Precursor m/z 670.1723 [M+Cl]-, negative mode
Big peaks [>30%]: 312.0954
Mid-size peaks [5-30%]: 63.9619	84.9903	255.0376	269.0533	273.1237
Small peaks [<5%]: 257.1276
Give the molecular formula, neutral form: C29H32F3N5O6S. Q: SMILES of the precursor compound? C12(CCN(S(=O)(=O)CCc3c(C)cc(N4C(=O)NC(=O)C4(C)C)cc3C)CC1)N=C(c1ccc(OC(F)(F)F)cc1)NC2=O. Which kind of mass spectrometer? Orbitrap ID-X. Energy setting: NCE 60%.
